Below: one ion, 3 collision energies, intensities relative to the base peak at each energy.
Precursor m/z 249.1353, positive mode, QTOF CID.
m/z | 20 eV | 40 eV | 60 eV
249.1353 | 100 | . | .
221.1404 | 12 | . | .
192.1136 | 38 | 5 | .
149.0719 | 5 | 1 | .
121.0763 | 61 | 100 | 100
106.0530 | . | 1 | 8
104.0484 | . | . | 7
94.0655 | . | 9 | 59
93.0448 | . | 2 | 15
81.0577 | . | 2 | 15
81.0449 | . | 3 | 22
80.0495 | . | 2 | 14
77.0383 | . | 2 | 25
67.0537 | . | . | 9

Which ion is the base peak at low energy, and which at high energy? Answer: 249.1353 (C12H17N4O2+) and 121.0763 (C7H9N2+), respectively.
Ion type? [M+H]+. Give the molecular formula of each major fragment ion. 221.1404 C11H17N4O+, 192.1136 C10H14N3O+, 121.0763 C7H9N2+, 94.0655 C6H8N+, 93.0448 C5H5N2+, 81.0577 C5H7N+, 81.0449 C4H5N2+, 80.0495 C5H6N+. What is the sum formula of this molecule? C12H16N4O2. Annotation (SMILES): O=C1CN(C(=O)C2CCCc3[nH]ncc32)CCN1.
